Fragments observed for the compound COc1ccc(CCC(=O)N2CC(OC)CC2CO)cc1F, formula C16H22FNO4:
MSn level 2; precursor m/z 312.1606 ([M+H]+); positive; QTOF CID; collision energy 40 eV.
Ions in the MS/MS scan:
Masse 153.071 Int. 3 <C9H10FO+>; Masse 139.056 Int. 100 <C8H8FO+>; Masse 132.103 Int. 44 <C6H14NO2+>; Masse 114.092 Int. 22 <C6H12NO+>; Masse 105.034 Int. 2 <C7H5O+>; Masse 100.076 Int. 23 <C5H10NO+>; Masse 82.066 Int. 20 <C5H8N+>; Masse 80.050 Int. 4 <C5H6N+>
CCS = 164.7
